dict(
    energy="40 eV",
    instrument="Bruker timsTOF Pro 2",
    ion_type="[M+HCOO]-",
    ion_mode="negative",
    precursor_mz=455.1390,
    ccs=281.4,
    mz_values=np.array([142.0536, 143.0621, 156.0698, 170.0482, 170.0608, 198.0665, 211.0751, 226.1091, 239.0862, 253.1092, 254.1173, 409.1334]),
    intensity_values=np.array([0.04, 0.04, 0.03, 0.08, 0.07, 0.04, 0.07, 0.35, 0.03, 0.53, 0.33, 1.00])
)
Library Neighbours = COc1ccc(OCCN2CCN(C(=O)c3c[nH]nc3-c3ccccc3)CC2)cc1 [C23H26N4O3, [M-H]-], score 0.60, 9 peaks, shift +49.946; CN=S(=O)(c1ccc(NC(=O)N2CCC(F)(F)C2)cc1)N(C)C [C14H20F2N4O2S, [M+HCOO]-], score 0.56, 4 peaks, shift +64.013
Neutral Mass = 410.1413
Formula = C21H22N4O3S
Neutral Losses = CH2O2 (formic acid from the adduct) to 409.1334
Rdbe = 13
Smiles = O=C(c1c[nH]nc1-c1ccccc1)N1CCN(S(=O)(=O)Cc2ccccc2)CC1
